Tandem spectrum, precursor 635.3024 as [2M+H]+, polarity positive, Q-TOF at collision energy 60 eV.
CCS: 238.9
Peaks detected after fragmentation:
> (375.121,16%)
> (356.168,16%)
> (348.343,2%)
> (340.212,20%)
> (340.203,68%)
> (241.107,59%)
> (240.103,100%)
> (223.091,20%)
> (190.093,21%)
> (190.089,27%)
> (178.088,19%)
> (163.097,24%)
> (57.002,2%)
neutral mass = 317.1488
formula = C15H19N5O3
groups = amide; aniline nitrogen; benzene ring; morpholine
smiles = CN(Cc1n[nH]c(=O)[nH]1)C(=O)c1ccc(N2CCOCC2)cc1
name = N-methyl-4-(morpholin-4-yl)-N-[(5-oxo-4,5-dihydro-1H-1,2,4-triazol-3-yl)methyl]benzamide
